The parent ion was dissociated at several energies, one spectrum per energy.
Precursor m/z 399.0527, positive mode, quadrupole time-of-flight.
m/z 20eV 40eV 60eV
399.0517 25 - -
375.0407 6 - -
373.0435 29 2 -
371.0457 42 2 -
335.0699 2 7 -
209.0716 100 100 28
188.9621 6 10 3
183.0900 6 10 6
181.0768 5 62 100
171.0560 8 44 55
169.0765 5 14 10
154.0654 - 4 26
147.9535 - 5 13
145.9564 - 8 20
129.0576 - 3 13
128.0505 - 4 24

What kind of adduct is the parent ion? [M+H]+. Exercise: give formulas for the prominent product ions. 145.9564 C5H2Cl2N+; 129.0576 C9H7N+; 128.0505 C9H6N+. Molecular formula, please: C18H12Cl2N6O. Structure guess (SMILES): n1ccc2c(-n3nnc(C(=O)Nc4cc(Cl)c(Cl)cn4)c3C)cccc2c1. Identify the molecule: N-(4,5-dichloropyridin-2-yl)-1-(isoquinolin-5-yl)-5-methyl-1H-1,2,3-triazole-4-carboxamide.
